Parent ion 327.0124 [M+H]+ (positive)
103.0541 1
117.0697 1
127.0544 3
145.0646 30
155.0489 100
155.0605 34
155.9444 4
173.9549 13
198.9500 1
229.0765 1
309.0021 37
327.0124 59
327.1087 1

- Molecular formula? C16H11BrN2O
- Interpreted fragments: 309.0021 C16H10BrN2+, 155.9444 C5H3BrN+, 155.0489 C11H7O+, 127.0544 C10H7+
- Anyone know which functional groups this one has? amide, benzene ring, pyridine, aryl bromide
- 2D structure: O=C(Nc1ccc(Br)cn1)c1ccc2ccccc2c1
- Which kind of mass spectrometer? Orbitrap ID-X
- CE: merged NCE 20/30/60
